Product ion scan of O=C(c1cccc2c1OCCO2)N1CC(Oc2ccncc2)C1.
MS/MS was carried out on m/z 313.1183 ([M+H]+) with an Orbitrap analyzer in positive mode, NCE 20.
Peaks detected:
strong (>30%): 163.0390 [C9H7O3+]
medium (5-30%): 218.0815 [C12H12NO3+] 258.0763 313.1185 [C17H17N2O4+]
